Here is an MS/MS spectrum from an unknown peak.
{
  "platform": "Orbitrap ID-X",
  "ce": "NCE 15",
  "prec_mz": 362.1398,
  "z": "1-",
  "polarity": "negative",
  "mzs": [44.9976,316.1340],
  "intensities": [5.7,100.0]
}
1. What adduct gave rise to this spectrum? [M+HCOO]-
2. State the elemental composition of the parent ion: C22H20NO4-
3. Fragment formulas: 316.1340 C21H18NO2-
4. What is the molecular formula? C21H19NO2
5. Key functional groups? amide; alcohol; benzene ring
6. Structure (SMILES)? c1ccccc1C(O)c1cccc(NC(=O)c2ccc(C)cc2)c1
7. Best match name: N-{3-[hydroxy(phenyl)methyl]phenyl}-4-methylbenzamide
